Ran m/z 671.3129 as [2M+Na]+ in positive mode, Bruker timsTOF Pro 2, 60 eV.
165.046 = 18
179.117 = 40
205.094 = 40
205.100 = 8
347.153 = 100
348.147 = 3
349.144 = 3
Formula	C15H24N4O2S
Fragments	165.046 C6H10N2NaS+
Smiles	Cc1nc(CNC(=O)NCCC(=O)NC2CCCC2)sc1C
